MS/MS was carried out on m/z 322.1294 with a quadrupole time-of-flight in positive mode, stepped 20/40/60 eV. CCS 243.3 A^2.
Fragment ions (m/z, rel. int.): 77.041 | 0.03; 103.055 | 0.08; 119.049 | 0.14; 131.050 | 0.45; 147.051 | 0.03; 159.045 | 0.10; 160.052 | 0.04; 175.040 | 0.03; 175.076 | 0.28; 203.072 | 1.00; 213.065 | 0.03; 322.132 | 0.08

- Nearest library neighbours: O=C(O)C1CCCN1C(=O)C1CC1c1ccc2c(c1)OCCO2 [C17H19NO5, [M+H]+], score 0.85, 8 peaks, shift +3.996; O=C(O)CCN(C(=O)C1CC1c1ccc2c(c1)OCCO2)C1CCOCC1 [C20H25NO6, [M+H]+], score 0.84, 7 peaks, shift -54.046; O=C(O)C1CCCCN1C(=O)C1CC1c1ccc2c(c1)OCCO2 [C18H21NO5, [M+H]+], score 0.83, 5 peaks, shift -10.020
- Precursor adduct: [M+H]+
- Proposed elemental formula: C16H19NO6
- Label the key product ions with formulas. 203.072 C12H11O3+, 175.076 C11H11O2+, 160.052 C10H8O2+, 159.045 C10H7O2+, 131.050 C9H7O+, 119.049 C8H7O+, 103.055 C8H7+
- What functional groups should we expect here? carboxylic acid, amide, alcohol, benzene ring
- Which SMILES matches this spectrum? C1(c2ccc3c(c2)OCCO3)CC1C(=O)NCC(C)(O)C(=O)O
